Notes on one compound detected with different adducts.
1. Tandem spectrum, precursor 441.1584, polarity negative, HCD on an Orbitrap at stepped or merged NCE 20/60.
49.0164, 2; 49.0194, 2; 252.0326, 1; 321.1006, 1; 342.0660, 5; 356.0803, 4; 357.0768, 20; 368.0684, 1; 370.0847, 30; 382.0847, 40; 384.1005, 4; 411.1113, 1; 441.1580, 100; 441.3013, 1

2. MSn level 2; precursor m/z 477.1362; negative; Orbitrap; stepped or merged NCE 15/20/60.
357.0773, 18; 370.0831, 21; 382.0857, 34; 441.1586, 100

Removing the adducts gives 442.1657 from 441.1584 as [M-H]-; 442.1668 from 477.1362 as [M+Cl]-.
{"formula": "C25H23ClN6", "fragments": "from the [M+Cl]- precursor, 441.1586 C25H22ClN6-; 382.0857 C22H13ClN5-; 357.0773 C20H12ClN5-", "smiles": "CN1CCN(c2ccc3nc(-c4ccc5nc(-c6ccc(Cl)cc6)[nH]c5c4)[nH]c3c2)CC1"}
